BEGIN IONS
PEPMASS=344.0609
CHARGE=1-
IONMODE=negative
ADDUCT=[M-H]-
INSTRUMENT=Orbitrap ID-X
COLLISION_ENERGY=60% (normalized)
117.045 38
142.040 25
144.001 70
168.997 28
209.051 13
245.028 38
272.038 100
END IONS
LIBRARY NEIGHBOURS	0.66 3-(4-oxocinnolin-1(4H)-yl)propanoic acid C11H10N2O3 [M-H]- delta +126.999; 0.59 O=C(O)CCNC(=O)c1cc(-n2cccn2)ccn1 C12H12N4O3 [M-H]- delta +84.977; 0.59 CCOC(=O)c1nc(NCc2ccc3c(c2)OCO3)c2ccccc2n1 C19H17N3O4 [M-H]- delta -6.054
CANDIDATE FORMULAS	C17H13ClFN3O2 (+0.4 ppm), C14H17Cl2F4N (+2.2 ppm), C12H16ClF4N3S (-2.3 ppm), C9H11F4N5O5 (-4.2 ppm), C16H18Cl2FNO2 (-4.9 ppm); 43 CHNOPSFCl formulas within 5 ppm
FORMULA	C17H13ClFN3O2
FRAGMENTS	272.038 C14H8ClFN3-; 142.040 C8H4N3-
SMILES	c1ccc2c(Nc3ccc(F)c(Cl)c3)nc(C(=O)OCC)nc2c1
